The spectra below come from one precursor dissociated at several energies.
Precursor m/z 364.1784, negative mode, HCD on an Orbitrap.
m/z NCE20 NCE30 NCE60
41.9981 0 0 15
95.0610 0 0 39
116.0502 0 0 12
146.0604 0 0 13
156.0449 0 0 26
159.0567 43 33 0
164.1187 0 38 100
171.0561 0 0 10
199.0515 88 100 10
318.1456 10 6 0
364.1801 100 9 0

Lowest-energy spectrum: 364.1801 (C20H22N5O2-) on top. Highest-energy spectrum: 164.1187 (C9H14N3-) on top.
Q: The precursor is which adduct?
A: [M-H]-
Q: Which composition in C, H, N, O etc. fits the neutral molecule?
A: C20H23N5O2
Q: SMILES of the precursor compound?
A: Cc1cc(C2CCCN(C(=O)Cn3cc(C(N)=O)c4ccccc43)C2)n[nH]1
